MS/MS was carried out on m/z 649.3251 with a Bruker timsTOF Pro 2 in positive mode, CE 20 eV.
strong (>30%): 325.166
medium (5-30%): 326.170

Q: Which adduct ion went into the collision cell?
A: [2M+H]+
Q: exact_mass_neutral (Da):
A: 324.1586
Q: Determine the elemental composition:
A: C18H20N4O2
Q: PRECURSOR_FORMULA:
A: C36H41N8O4+
Q: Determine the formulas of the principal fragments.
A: 325.166 C18H21N4O2+
